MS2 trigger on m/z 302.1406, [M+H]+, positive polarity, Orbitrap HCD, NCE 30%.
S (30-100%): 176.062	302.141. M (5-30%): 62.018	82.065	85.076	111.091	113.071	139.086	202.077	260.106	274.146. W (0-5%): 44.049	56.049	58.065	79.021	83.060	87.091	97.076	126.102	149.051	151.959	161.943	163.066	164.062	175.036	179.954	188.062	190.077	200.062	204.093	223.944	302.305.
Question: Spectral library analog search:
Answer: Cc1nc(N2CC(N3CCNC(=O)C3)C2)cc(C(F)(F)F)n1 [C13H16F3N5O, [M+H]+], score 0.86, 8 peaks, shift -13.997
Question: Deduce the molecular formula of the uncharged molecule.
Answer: C15H16FN5O
Question: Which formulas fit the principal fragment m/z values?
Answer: 202.077 C11H9FN3+, 176.062 C9H7FN3+, 111.091 C6H11N2+
Question: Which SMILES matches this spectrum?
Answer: c1(N2CC(N3CCNC(=O)C3)C2)ncnc2ccc(F)cc12
